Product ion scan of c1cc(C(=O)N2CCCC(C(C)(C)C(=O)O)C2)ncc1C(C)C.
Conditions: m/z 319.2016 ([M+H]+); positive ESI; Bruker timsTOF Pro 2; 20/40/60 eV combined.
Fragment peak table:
| mz | relative abundance | Annotation |
| ----- | ----- | ----- |
| 319.2024 | 100 | C18H27N2O3+ |
| 120.0813 | 94 | C8H10N+ |
| 273.1966 | 37 | C17H25N2O+ |
| 93.0703 | 23 | C7H9+ |
| 148.0763 | 20 | C9H10NO+ |
| 91.0545 | 14 | C7H7+ |
| 77.0385 | 13 | C6H5+ |
| 301.1914 | 12 | C18H25N2O2+ |
